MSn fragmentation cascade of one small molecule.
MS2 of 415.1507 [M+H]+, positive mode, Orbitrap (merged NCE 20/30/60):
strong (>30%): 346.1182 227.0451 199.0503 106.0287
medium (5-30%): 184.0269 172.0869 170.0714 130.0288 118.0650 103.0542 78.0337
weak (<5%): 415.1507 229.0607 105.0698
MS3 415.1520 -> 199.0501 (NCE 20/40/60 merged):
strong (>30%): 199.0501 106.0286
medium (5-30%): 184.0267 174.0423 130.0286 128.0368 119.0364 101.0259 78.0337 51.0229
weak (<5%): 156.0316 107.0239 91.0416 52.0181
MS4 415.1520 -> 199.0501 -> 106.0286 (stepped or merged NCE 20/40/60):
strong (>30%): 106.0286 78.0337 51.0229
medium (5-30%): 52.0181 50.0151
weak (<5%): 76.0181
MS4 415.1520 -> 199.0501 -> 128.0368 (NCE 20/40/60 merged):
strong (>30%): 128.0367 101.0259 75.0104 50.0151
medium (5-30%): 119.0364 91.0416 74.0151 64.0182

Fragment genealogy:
C22H19N6O3+ -(C11H12N4O)-> C11H7N2O2+
1. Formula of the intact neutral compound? C22H18N6O3
2. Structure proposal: Cc1noc2nc(-c3ccco3)cc(C(=O)NCc3ccccc3Cn3cncn3)c12
